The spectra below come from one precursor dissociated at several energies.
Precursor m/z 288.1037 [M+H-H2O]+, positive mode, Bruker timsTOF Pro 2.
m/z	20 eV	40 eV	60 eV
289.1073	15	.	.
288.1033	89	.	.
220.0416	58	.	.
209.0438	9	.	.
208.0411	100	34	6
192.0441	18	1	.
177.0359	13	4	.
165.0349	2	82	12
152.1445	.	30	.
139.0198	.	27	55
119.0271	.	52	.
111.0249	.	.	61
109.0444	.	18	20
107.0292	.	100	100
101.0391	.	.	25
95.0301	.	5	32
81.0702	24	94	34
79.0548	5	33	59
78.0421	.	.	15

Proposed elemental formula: C16H16FNO4
Propose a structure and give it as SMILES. c12ccc(F)cc1oc(C(=O)NCC1(O)CCCC1)cc2=O
